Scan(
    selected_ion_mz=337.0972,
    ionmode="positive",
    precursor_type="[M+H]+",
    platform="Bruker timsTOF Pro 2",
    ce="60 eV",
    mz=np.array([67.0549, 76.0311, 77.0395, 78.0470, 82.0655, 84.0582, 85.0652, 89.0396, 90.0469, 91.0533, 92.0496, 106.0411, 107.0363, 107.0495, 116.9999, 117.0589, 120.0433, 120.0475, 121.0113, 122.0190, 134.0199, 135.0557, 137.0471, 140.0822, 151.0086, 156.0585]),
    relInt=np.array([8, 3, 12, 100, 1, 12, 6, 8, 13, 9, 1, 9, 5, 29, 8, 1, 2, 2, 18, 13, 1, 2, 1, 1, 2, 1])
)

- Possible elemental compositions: C14H13F5N2O2 (+0.6 ppm), C14H16N4O4S (+2.1 ppm), C14H17ClN6S (-7.3 ppm); 94 CHNOPSFCl formulas within 10 ppm
- Which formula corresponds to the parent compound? C14H16N4O4S
- What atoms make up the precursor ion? C14H17N4O4S+
- From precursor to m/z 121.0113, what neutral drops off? C7H12N4O4
- Report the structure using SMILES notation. O=c1[nH]nc(SCc2ccc([N+](=O)[O-])cc2)n1CC1CCCO1
- Library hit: 3-{[(4-nitrophenyl)methyl]sulfanyl}-4-[(oxolan-2-yl)methyl]-4,5-dihydro-1H-1,2,4-triazol-5-one
